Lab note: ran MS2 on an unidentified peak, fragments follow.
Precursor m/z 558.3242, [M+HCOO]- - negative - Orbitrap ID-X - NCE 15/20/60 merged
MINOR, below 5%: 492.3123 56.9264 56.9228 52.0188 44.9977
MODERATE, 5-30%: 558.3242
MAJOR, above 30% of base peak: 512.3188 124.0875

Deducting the [M+HCOO]- adduct from the precursor gives 558.3242 - 44.9982 = 513.3260 Da.
Note: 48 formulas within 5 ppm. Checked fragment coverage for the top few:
C24H41F6N5 -1.2 ppm, 97%
C28H49Cl2N3O +1.4 ppm, 97%
C32H40FN5 -1.5 ppm, 97%
C29H41F2N5O -3.7 ppm, 97%
No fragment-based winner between C29H41F2N5O and C24H41F6N5; C29H41F2N5O is assigned (-3.7 ppm, RDBE 11).
MS2 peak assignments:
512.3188 C29H40F2N5O-, loss of formic acid from the adduct (CH2O2)
492.3123 C29H39FN5O-, loss of CH3FO2
124.0875 C6H10N3-, loss of C24H32F2N2O3
Cleaved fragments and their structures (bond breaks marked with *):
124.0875 *n1c(C)nnc1C(C)C
Which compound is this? Maraviroc, C29H41F2N5O, SMILES Cc1nnc(C(C)C)n1C1CC2CCC(C1)N2CCC(NC(=O)C1CCC(F)(F)CC1)c1ccccc1.
Based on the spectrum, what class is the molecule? Alkaloids and derivatives / Tropane alkaloids
